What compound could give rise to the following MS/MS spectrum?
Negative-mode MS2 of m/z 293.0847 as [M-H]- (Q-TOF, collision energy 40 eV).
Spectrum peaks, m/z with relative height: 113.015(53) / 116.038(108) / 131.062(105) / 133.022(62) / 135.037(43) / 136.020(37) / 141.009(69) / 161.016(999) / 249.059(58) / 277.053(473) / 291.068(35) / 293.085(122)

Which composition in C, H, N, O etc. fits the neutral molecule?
C16H11FN4O
Any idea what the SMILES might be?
Cn1cnc2cc(C(=O)Nc3ccc(F)c(C#N)c3)ccc21
